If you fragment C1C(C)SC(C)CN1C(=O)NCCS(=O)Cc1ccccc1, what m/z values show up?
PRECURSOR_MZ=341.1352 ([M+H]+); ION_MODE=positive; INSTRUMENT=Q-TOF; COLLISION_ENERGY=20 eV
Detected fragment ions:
91.054 : 15
132.085 : 43
158.064 : 12
201.106 : 100
203.103 : 6
210.059 : 13
323.125 : 4
341.135 : 13
Ion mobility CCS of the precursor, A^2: 180.3
